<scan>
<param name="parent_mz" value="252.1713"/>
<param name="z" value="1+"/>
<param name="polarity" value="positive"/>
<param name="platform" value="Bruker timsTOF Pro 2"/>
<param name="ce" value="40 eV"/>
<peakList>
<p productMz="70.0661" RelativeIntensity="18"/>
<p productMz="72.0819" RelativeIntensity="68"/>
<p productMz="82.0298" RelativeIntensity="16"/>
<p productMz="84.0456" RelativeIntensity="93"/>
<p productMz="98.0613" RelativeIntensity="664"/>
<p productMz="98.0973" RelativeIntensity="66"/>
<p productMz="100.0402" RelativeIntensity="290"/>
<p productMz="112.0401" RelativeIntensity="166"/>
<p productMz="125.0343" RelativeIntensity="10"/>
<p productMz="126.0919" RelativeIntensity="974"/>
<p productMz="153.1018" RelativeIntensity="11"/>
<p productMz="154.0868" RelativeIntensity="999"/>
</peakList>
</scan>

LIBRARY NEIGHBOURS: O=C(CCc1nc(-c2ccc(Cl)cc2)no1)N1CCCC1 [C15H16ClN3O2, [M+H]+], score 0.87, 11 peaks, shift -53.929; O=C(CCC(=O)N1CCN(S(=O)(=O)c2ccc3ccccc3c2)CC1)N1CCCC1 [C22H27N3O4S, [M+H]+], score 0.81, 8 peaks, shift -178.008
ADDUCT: [M+H]+
NEUTRAL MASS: 251.1634
FORMULA: C13H21N3O2
SMILES: CC(C)(C)c1noc(CCC(=O)N2CCCC2)n1
